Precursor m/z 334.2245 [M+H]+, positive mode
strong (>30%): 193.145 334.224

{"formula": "C17H27N5O2", "fragments": "193.145 C10H17N4+", "smiles": "CC(C)(C)C(=O)NCC(=O)N1CCC(c2nncn2C2CC2)CC1", "instrument": "Bruker timsTOF Pro 2", "collision_energy": "20 eV", "ccs": "178.7"}
